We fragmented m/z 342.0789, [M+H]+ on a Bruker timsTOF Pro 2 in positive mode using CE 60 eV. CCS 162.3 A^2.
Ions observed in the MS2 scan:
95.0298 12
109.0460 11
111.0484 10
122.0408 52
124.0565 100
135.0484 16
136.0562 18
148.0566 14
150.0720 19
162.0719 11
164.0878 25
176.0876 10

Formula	C13H15F4NO3S
Rdbe	5
Smiles	c1cc(N2CCCC(CO)C2)c(S(=O)(=O)C(F)(F)F)cc1F
